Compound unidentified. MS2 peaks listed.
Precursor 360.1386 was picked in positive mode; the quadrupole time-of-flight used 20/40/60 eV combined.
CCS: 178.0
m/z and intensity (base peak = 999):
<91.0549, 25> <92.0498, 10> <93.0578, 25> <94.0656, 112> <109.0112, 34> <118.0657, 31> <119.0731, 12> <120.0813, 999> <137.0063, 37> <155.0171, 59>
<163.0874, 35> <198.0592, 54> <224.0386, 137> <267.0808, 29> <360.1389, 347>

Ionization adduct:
[M+H]+
Which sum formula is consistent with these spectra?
C18H21N3O3S
Q: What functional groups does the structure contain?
urea, benzene ring, pyridine
Proposed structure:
CC(Cc1ccncc1)NC(=O)N1CCS(=O)(=O)c2ccccc2C1
